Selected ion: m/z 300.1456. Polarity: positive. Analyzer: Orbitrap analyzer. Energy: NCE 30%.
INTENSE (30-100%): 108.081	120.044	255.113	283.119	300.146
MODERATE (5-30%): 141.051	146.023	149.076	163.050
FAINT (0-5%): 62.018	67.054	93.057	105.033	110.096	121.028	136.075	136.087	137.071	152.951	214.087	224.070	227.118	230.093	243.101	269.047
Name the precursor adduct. [M+H]+. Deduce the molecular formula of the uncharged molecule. C15H17N5O2. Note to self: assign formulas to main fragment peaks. 283.119 C15H15N4O2+; 146.023 C8H4NO2+; 120.044 C7H6NO+. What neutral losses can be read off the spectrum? H3N (ammonia) to 283.119. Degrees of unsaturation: 10. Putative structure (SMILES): Cn1nnc2c1CC(C(=O)Nc1ccc(C(N)=O)cc1)CC2. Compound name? N-(4-carbamoylphenyl)-1-methyl-4,5,6,7-tetrahydro-1H-1,2,3-benzotriazole-6-carboxamide.
